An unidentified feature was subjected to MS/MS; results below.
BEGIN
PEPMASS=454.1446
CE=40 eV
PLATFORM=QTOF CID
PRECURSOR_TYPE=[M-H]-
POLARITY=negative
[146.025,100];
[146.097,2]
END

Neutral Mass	455.1515
Formula	C23H25N3O5S
Rdbe	13
Groups	amide, imide, sulfonamide, benzene ring, piperidine
Smiles	O=C1c2ccccc2C(=O)N1CCCC(=O)Nc1ccc(S(=O)(=O)N2CCCCC2)cc1
